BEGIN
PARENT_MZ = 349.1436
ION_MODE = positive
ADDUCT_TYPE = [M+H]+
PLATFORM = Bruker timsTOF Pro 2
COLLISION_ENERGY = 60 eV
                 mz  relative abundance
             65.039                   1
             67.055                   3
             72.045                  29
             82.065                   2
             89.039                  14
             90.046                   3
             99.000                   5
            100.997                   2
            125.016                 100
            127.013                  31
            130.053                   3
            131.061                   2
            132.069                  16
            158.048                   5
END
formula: C17H21ClN4O2
smiles: CN(C)C(=O)N1CCC(c2nc(Cc3ccc(Cl)cc3)no2)CC1
